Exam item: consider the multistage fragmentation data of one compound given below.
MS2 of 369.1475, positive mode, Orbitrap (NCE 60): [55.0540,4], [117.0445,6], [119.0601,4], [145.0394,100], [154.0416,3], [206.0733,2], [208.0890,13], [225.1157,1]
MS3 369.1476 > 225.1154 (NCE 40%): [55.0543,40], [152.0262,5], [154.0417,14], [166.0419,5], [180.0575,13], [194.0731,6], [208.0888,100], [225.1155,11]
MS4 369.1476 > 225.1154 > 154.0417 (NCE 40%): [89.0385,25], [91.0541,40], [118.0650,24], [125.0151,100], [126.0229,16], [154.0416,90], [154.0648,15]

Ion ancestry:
C20H22ClN4O+ -(C8H4N2O)-> C12H18ClN2+ -(C4H9N)-> C8H9ClN+
By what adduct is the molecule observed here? [M+H]+. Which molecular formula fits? C20H21ClN4O. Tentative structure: C1CC(CNC(=O)c2c[nH]c3ncccc23)CN1c1cc(Cl)ccc1C.
